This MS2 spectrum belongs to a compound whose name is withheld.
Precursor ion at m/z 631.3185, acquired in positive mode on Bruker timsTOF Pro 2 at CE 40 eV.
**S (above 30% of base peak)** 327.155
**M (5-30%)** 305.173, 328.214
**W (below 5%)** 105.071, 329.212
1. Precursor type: [2M+Na]+
2. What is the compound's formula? C14H20N6O2
3. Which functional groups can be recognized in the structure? amide; methoxy; pyrrolidine; pyrazole
4. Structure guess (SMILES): [nH]1nc(C)nc1C1CC(OC)CN1C(=O)c1cc(CC)n[nH]1
5. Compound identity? 5-[(2S,4R)-1-(3-ethyl-1H-pyrazole-5-carbonyl)-4-methoxypyrrolidin-2-yl]-3-methyl-1H-1,2,4-triazole
